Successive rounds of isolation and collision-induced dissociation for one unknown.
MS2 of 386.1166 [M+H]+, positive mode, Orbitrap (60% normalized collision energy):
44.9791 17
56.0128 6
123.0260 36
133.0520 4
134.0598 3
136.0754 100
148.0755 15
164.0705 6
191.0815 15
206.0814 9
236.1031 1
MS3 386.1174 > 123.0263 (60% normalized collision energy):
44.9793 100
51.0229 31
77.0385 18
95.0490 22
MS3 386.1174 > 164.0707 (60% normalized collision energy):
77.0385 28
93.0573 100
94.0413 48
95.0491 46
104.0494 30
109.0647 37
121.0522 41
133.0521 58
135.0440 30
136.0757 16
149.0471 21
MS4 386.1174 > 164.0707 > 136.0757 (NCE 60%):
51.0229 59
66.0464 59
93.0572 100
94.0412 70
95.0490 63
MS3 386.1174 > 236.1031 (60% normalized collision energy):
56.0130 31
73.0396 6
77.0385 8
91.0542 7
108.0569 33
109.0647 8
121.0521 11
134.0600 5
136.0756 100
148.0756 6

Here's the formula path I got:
C19H20N3O4S+ -(C12H13N3O4)-> C7H7S+
C19H20N3O4S+ -(C10H10N2O2S)-> C9H10NO2+ -(CO)-> C8H10NO+
C19H20N3O4S+ -(C8H6OS)-> C11H14N3O3+
Formula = C19H19N3O4S
Name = N-[4-(3-methoxyphenyl)-2,5-dioxo-1-piperazinyl]-2-(phenylsulfanyl)acetamide
Smiles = COc1cccc(N2CC(=O)N(NC(=O)CSc3ccccc3)CC2=O)c1
